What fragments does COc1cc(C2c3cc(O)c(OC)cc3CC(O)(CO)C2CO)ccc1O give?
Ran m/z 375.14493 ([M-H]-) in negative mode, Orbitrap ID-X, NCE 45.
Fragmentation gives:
> 257.08069 100
> 256.07300 78
> 189.05515 71
> 203.07059 59
> 241.04954 56
> 297.07535 33
> 109.02916 31
> 311.09085 31
> 175.03952 31
> 345.09619 30
> 108.02119 28
> 153.05545 26
> 360.11923 25
> 255.06569 22
> 73.02926 20
> 283.09601 20
> 315.08691 18
> 188.04736 15
> 242.05742 15
> 173.06079 12
